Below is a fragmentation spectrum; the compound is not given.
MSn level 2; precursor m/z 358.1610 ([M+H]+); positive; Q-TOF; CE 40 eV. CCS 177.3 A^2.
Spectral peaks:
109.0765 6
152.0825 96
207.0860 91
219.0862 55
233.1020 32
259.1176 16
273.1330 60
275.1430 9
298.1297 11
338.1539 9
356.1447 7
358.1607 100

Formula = C14H18F3N7O
Smiles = CN(C)c1cc(C(F)(F)F)nc(N2CCCC(c3nc(=O)[nH][nH]3)C2)n1
